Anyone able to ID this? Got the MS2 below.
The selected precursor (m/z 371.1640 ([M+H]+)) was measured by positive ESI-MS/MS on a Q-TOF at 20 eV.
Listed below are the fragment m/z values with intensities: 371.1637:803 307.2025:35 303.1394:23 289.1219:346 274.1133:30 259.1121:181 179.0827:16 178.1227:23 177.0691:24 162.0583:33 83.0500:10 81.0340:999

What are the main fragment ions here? 289.1219 C12H21N2O4S+; 274.1133 C12H20NO4S+; 259.1121 C11H19N2O3S+; 162.0583 C6H12NO2S+; 81.0340 C5H5O+. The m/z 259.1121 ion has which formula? C11H19N2O3S+. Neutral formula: C17H26N2O5S. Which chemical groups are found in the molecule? amide; sulfonamide; piperidine; furan. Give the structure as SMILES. O=C(C1CCOCC1)N1CCCC(CS(=O)(=O)NCc2ccco2)C1.
